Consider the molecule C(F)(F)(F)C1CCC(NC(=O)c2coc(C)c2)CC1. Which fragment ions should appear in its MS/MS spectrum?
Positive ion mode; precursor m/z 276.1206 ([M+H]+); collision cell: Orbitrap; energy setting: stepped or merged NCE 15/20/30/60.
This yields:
#peak_mz;RA;annotation
276.1206;1.00;C13H17F3NO2+
83.0488;0.52;C5H7O+
126.0546;0.23;C6H8NO2+
55.0540;0.18;C4H7+
109.0281;0.11;C6H5O2+
140.0527;0.11;
111.0601;0.11;C7H8F+
109.0446;0.07;C7H6F+
44.0130;0.07;CH2NO+
151.0727;0.04;C7H10F3+
91.0539;0.03;
53.0384;0.03;C4H5+
131.0664;0.03;C7H9F2+
67.0539;0.03;C5H7+
65.0194;0.02;C2H3F2+
